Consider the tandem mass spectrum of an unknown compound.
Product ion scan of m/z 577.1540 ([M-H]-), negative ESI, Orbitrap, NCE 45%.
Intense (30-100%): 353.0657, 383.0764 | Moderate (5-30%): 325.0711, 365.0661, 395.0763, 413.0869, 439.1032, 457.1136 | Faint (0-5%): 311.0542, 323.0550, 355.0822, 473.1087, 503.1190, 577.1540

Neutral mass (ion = [M-H]-): 577.1540 + 1.0073 = 578.1613 Da.
Filtering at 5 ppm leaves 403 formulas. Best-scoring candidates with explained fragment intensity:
C29H24F2N4O7 -0.1 ppm, 100%
C25H20F6N8O2 -0.1 ppm, 99%
C27H27ClN8O3S -0.4 ppm, 100%
C27H30O14 -3.9 ppm, 100%
Equal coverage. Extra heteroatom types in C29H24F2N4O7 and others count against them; C27H30O14 stands (-3.9 ppm, RDBE 13).
So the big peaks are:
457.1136 C23H21O10-, loss of C4H8O4
413.0869 C21H17O9-, loss of C6H12O5
395.0763 C21H15O8-, loss of C6H14O6
383.0764 C20H15O8-, loss of C7H14O6
365.0661 C20H13O7-, loss of C7H16O7
353.0657 C19H13O7-, loss of C8H16O7
325.0711 C18H13O6-, loss of C9H16O8
Candidate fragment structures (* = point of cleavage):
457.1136 *C(O)C(*)c1c(O)c(C2OC(C)C(O)C(O)C2O)c(O)c2c(=O)cc(-c3ccc(O)cc3)oc12
413.0869 *c1c(O)c(C2OC(C)C(O)C(O)C2O)c(O)c2c(=O)cc(-c3ccc(O)cc3)oc12
Identified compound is Isoviolanthin; C27H30O14; OC1C(C)OC(c2c(O)c(C3OC(CO)C(O)C(O)C3O)c3oc(-c4ccc(O)cc4)cc(=O)c3c2O)C(O)C1O
So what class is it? Phenylpropanoids and polyketides > Flavonoids
